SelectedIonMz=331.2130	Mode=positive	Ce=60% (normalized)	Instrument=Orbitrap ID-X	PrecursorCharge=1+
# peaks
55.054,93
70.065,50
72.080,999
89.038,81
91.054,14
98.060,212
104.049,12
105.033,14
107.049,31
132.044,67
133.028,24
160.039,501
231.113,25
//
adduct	[M+H]+
neutral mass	330.2056
fragments	160.039 C9H6NO2+; 98.060 C5H8NO+; 72.080 C4H10N+
diagnostic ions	70.065 = pyrrolinium (proline/pyrrolidine immonium)
formula	C18H26N4O2
smiles	N(Cc1ccc(C(=O)N2CCN(C)CC2)cc1)C(=O)N1CCCC1
